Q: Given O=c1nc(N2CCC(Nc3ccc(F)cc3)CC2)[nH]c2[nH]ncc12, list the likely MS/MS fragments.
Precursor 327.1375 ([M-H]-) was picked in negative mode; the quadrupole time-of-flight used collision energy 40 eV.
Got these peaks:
# m/z	abundance
106.0170	16
110.0409	34
133.0160	12
134.0400	7
136.0567	37
150.0428	51
162.0423	48
174.0428	11
176.0574	7
216.0891	24
299.1304	6
327.1366	100
CCS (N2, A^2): 187.4
